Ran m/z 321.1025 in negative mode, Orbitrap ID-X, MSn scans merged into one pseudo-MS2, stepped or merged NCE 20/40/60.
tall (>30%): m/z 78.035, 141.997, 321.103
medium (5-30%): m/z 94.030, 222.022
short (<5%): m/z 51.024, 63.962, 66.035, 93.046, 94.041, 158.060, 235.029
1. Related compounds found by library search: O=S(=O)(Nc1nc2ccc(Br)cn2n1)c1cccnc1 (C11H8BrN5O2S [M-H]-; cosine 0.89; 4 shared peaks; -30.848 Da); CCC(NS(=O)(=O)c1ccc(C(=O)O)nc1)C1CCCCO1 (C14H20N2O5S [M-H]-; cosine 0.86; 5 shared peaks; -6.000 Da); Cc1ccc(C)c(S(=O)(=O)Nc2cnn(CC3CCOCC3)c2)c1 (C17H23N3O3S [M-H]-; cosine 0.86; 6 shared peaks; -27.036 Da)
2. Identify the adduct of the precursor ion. [M-H]-
3. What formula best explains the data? C14H18N4O3S
4. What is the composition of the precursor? C14H17N4O3S-
5. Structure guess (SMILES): O=S(=O)(Nc1cnn(CC2CCCCO2)c1)c1cccnc1
